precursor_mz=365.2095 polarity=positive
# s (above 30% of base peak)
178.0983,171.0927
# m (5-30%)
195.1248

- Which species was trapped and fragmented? [M+H]+
- Mass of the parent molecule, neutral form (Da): 364.2012
- Formula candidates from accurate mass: C19H28F4O2 (-0.9 ppm), C19H29ClN4O (-2.1 ppm), C20H24N6O (+2.9 ppm), C16H29F5O3 (-4.0 ppm), C15H30FN4O3P (-4.8 ppm); 41 CHNOPSFCl formulas within 10 ppm
- What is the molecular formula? C20H24N6O
- Peak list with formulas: 195.1248 C9H15N4O+, 178.0983 C9H12N3O+, 171.0927 C11H11N2+
- Double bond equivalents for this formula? 12
- Canonical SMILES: CC(NC(=O)N1CCC(c2ccn[nH]2)CC1)c1ccc(-n2cccn2)cc1
- Instrument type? Bruker timsTOF Pro 2
- Collision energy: 20 eV
- Collision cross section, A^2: 179.8
